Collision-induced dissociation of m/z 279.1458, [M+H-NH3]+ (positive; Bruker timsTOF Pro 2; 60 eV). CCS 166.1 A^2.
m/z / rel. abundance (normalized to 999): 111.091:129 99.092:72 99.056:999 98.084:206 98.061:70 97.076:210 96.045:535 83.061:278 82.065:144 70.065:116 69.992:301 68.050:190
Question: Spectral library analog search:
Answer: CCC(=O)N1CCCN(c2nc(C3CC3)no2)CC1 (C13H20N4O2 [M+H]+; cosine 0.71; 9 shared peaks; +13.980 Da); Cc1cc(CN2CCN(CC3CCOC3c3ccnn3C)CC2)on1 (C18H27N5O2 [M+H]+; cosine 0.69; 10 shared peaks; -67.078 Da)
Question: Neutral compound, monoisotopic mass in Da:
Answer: 295.1644
Question: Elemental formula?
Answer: C13H21N5O3
Question: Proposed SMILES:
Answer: Cc1cc(CN2CCN(CCC(=O)NC(N)=O)CC2)on1
